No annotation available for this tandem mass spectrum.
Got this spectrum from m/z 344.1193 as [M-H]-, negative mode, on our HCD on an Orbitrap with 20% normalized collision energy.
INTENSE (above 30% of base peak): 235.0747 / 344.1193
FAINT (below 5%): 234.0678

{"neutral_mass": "345.1277", "precursor_ion": "C21H15FN3O-", "formula": "C21H16FN3O", "rdbe": "15", "name": "LolCDE-IN-1", "smiles": "Fc1ccc(COc2cccc(-c3[nH]ncc3-c3ccncc3)c2)cc1"}
